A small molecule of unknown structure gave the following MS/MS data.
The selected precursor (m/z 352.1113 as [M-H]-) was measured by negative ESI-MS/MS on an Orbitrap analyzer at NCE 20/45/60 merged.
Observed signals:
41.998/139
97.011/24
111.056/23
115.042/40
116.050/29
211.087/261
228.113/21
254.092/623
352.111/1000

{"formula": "C19H19N3O2S", "smiles": "O=C(Cc1ccsc1)NC1CCN(C(=O)c2ccc3cc[nH]c3c2)C1"}
